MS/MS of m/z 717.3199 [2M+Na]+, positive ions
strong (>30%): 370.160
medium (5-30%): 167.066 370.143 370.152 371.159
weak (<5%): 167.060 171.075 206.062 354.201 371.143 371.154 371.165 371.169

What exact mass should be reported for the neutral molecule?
347.1645
State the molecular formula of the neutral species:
C18H22FN3O3
Predicted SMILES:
CN1CCOC2CN(C(=O)c3cc(N4CCCC4=O)ccc3F)CC21
Instrument:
Bruker timsTOF Pro 2
Collision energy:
60 eV
CCS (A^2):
266.7
